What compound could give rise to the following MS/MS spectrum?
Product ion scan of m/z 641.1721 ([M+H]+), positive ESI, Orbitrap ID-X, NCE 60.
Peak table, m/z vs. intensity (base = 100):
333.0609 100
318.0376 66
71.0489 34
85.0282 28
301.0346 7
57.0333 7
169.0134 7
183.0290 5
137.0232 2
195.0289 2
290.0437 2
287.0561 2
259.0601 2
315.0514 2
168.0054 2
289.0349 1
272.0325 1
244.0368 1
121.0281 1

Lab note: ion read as [M+H]+, so M = 641.1721 - 1.0073 = 640.1648 Da.
Formula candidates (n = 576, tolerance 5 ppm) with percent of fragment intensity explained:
C29H36O12S2 0.0 ppm, 100%
C30H27ClF2N6O6 -0.1 ppm, 100%
C28H32O17 +1.4 ppm, 97%
Candidate C28H32O17 preferred (+1.4 ppm, RDBE 13); candidates such as C29H36O12S2 achieve the same coverage only with more heteroatom kinds.
Annotated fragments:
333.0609 C16H13O8+, loss of C12H20O9
301.0346 C15H9O7+, loss of C13H24O10
85.0282 C4H5O2+, loss of C24H28O15
71.0489 C4H7O+, loss of C24H26O16
57.0333 C3H5O+, loss of C25H28O16
Bond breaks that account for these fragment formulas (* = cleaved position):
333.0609 *Oc1c(-c2ccc(O)c(O)c2)oc2c(O*)c(OC)cc(O)c2c1=O
85.0282 *C(C)C(O)C(*)O
57.0333 *C(C)C(*)O
Solution: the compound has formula C28H32O17 and SMILES COc1cc(O)c2c(=O)c(OC3OC(C)C(O)C(O)C3O)c(-c3ccc(O)c(O)c3)oc2c1OC1OC(CO)C(O)C(O)C1O.
Because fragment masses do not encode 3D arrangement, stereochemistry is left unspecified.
